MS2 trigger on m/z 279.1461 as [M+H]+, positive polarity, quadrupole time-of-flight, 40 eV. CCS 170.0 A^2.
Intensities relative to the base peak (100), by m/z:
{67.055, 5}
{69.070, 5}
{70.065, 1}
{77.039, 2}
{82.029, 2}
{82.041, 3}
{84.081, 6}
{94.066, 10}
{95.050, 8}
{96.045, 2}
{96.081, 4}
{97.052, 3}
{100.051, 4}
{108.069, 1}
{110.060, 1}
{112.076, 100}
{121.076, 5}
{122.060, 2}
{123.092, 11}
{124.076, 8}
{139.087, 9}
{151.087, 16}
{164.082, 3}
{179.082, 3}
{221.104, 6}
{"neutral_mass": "278.1379", "precursor_ion": "C13H19N4O3+", "fragments": "221.104 C10H13N4O2+; 151.087 C8H11N2O+; 139.087 C7H11N2O+; 123.092 C7H11N2+; 121.076 C7H9N2+", "formula": "C13H18N4O3", "rdbe": "7", "groups": "methoxy, pyrimidine", "smiles": "COC(C)c1noc(Cn2cnc(C(C)C)cc2=O)n1", "name": "3-{[3-(1-methoxyethyl)-1,2,4-oxadiazol-5-yl]methyl}-6-(propan-2-yl)-3,4-dihydropyrimidin-4-one"}
